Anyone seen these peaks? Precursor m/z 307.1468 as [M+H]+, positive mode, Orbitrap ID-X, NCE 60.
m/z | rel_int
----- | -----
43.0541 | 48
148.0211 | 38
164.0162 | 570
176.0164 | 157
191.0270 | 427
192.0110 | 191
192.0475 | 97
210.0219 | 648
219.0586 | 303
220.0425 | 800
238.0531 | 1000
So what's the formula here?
C16H22N2O2S
SMILES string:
CCn1ccc2sc(C)c(C(=O)NCCC(C)C)c2c1=O
